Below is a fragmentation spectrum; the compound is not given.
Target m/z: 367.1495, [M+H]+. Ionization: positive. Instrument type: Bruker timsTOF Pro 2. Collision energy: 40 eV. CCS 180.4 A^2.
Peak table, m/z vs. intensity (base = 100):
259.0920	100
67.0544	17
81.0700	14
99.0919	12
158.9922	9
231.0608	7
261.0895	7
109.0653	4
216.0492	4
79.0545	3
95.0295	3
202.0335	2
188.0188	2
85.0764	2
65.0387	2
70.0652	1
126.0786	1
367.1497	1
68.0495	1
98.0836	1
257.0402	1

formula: C18H23FN2O3S
groups: amide, sulfonamide, benzene ring, aryl fluoride
smiles: O=C(CC1C=CCC1)N1CCCN(S(=O)(=O)c2ccc(F)cc2)CC1
name: 2-(cyclopent-2-en-1-yl)-1-[4-(4-fluorobenzenesulfonyl)-1,4-diazepan-1-yl]ethan-1-one
